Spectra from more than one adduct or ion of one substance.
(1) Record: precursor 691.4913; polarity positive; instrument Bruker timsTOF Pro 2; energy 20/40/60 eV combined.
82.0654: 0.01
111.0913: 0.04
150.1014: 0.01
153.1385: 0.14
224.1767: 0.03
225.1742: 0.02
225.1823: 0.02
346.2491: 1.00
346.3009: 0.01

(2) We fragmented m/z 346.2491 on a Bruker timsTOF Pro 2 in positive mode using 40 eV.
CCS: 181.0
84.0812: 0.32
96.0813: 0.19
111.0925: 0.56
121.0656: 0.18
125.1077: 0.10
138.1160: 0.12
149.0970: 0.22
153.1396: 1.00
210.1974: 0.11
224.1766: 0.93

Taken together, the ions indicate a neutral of 345.2420 from 691.4913 as [2M+H]+; 345.2418 from 346.2491 as [M+H]+.
Q: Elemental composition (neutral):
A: C20H31N3O2
Q: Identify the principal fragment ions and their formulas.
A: from the [2M+H]+ precursor, 346.2491 C20H32N3O2+, 153.1385 C9H17N2+, 111.0913 C6H11N2+
Q: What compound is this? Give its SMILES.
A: CCC(Oc1ccccc1C)C(=O)N1CC(N2CCN(CC)CC2)C1
